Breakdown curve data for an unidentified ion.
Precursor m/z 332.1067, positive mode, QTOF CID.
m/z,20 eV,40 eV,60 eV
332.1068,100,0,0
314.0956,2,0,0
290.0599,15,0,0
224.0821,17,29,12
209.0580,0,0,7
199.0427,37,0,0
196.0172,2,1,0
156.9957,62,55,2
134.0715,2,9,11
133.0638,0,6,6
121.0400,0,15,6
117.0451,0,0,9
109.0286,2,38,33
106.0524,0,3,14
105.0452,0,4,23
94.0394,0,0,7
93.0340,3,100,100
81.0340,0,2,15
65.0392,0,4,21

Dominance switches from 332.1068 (C16H18N3O3S+) to 93.0340 (C6H5O+) across the collision energy range.
Which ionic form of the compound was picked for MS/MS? [M+H]+. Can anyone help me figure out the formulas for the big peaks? 290.0599 C13H12N3O3S+; 199.0427 C9H11O3S+; 156.9957 C6H5O3S+; 134.0715 C7H8N3+; 106.0524 C6H6N2+; 105.0452 C6H5N2+; 93.0340 C6H5O+; 65.0392 C5H5+. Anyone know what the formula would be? C16H17N3O3S. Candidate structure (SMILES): Cc1cc(C#N)cc(NS(=O)(=O)c2ccc(OC(C)C)cc2)n1.
